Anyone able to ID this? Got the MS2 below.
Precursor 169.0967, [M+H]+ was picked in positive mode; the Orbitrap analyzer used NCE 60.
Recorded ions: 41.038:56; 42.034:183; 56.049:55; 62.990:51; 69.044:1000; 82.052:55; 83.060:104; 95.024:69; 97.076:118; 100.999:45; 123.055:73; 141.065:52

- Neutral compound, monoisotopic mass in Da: 168.0899
- Proposed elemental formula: C8H12N2O2
- Total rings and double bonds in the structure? 4
- Predicted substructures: carboxylic acid; pyrazole
- Propose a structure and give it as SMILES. C(=O)(O)c1cnn(CC)c1CC
